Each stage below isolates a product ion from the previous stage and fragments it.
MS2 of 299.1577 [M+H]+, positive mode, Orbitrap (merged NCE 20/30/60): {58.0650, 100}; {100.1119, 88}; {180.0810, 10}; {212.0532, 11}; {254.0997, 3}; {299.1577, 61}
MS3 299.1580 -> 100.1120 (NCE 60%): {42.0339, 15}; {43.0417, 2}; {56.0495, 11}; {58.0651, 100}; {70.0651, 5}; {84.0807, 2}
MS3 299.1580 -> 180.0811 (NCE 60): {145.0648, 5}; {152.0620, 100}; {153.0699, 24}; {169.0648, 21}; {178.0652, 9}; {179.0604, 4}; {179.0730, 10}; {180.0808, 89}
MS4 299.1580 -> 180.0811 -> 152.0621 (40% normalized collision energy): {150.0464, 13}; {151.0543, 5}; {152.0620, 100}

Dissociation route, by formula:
C18H23N2S+ -(C12H9NS)-> C6H14N+
C18H23N2S+ -(C5H13NS)-> C13H10N+ -(CH2N)-> C12H8+
- From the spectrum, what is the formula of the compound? C18H22N2S
- Compound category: Benzothiazines / Phenothiazines
- What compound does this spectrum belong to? trimeprazine
- SMILES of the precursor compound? c1cccc2c1N(CC(C)CN(C)C)c1ccccc1S2
